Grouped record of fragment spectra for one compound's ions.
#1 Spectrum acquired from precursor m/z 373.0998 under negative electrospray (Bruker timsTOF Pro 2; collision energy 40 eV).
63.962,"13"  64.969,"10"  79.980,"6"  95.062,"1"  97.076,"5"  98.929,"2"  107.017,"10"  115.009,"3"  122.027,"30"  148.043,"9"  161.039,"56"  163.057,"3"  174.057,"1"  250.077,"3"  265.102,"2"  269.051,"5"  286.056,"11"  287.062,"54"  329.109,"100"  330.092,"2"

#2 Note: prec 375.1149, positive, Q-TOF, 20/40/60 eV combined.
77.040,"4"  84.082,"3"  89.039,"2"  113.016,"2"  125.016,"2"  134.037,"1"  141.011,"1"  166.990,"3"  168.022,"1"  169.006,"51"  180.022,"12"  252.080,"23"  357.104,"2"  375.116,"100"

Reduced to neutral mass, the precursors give 374.1071 from 373.0998 as [M-H]-, 374.1076 from 375.1149 as [M+H]+.
Elemental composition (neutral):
C16H23ClN2O4S
Exercise: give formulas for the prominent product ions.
from the [M-H]- precursor, 329.109 C15H22ClN2O2S-; 287.062 C12H16ClN2O2S-; 161.039 C5H9N2O2S-; 122.027 C3H8NO2S-; 63.962 O2S-
SMILES:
CCCS(=O)(=O)NC1CCN(Cc2c(Cl)cccc2C(=O)O)CC1
